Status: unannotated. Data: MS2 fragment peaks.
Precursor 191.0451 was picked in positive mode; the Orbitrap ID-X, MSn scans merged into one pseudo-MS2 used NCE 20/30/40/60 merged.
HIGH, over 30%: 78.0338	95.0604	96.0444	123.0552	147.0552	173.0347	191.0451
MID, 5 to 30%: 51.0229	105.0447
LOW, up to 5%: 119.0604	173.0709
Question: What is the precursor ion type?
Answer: [M+H]+
Question: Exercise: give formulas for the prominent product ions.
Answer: 173.0347 C9H5N2O2+; 147.0552 C8H7N2O+; 119.0604 C7H7N2+
Question: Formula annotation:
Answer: C9H6N2O3
Question: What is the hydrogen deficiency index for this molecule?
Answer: 8
Question: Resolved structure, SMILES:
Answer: O=C(O)c1cnc2ccccn2c1=O
Question: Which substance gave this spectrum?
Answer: 4-Oxo-4H-pyrido[1,2-a]pyrimidine-3-carboxylic acid
